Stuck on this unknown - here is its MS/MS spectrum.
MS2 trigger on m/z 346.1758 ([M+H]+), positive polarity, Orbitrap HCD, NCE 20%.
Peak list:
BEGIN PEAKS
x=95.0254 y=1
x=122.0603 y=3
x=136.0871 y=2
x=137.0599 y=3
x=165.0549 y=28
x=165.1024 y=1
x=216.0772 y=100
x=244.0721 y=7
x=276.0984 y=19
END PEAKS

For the [M+H]+ case the neutral comes to 346.1758 - 1.0073 = 345.1685 Da.
Candidates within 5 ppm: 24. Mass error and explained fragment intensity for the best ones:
C15H27ClF3NO2 +0.8 ppm, 95%
C18H23N3O4 -1.0 ppm, 99%
C9H25FN7O4P -1.3 ppm, 78%
C14H27F3NO3P +1.3 ppm, 78%
C10H25ClFN7O3 -1.8 ppm, 78%
The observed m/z 136.0871 matches C7H10N3+, which is contained in C18H23N3O4 and absent from C15H27ClF3NO2.
C18H23N3O4 is favoured by the fragmentation data (-1.0 ppm; RDBE 9).
Consistent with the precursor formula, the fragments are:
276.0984 C13H14N3O4+, loss of C5H10
244.0721 C12H10N3O3+, loss of C6H14O
216.0772 C11H10N3O2+, loss of C7H14O2
165.0549 C9H9O3+, loss of C9H15N3O
Fragments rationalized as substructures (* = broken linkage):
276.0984 *n1nccc1C(=O)NC(C(=O)OC)c1cccc(O)c1
244.0721 *C(=O)C(NC(=O)c1ccnn1*)c1cccc(O)c1
216.0772 *C(NC(=O)c1ccnn1*)c1cccc(O)c1
165.0549 *C(C(=O)OC)c1cccc(O)c1
Conclusion: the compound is CCC(CC)n1nccc1C(=O)NC(C(=O)OC)c1cccc(O)c1, formula C18H23N3O4.
Exact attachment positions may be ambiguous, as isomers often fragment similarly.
